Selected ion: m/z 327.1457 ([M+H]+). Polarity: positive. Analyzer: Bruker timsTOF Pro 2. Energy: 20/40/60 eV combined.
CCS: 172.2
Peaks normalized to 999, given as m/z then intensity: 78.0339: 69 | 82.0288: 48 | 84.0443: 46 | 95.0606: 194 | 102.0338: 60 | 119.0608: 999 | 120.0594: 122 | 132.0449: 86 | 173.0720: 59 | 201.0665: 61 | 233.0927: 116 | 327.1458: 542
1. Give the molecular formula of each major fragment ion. 233.0927 C12H13N2O3+; 119.0608 C7H7N2+; 95.0606 C5H7N2+
2. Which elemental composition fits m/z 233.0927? C12H13N2O3+
3. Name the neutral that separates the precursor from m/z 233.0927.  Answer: C5H6N2
4. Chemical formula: C17H18N4O3
5. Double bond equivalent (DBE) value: 11
6. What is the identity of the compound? 2-{2-[(4R)-2-(1H-imidazol-2-yl)-4-methoxypyrrolidin-1-yl]-2-oxoethoxy}benzonitrile
7. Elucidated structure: c1c[nH]c(C2CC(OC)CN2C(=O)COc2ccccc2C#N)n1
